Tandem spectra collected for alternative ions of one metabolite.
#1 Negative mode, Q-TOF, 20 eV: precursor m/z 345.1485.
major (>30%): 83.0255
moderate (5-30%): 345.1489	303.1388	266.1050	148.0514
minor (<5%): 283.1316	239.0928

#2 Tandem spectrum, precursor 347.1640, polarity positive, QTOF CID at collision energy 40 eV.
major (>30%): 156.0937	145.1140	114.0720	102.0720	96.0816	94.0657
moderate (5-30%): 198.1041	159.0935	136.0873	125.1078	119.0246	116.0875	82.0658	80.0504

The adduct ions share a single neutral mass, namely 346.1558 from 345.1485 as [M-H]-, 346.1567 from 347.1640 as [M+H]+.
formula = C16H19FN6O2
fragments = from the [M-H]- precursor, 303.1388 C14H16FN6O-, 283.1316 C14H15N6O-, 148.0514 C7H6N3O-, 83.0255 C3H3N2O-
smiles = Cc1nc(CN2CC(F)CC2CN(C)C(=O)c2cc(C#N)c[nH]2)no1
